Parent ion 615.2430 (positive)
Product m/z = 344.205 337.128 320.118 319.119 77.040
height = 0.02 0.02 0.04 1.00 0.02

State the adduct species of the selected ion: [2M+Na]+. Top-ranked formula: C16H16N4O2. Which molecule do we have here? 4-[({4-[4-(hydroxymethyl)-1H-1,2,3-triazol-1-yl]phenyl}amino)methyl]phenol. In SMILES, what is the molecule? OCc1cn(-c2ccc(NCc3ccc(O)cc3)cc2)nn1. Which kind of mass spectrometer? Bruker timsTOF Pro 2. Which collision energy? 20/40/60 eV combined. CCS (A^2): 262.4.
